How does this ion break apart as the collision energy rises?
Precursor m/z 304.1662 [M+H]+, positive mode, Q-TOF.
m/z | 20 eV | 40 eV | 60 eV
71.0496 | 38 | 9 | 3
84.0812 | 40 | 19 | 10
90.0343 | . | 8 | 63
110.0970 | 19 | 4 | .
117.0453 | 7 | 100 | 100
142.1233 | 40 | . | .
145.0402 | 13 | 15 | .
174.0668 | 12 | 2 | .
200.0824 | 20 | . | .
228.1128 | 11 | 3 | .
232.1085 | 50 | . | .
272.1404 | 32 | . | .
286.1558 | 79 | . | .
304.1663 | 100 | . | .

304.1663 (C16H22N3O3+) dominates at low energy and 117.0453 (C7H5N2+) at high energy.
Empirical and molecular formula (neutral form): C16H21N3O3
Structure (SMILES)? COCC1CN(C(=O)c2ccc(C#N)c(C)n2)CC(C)(C)O1
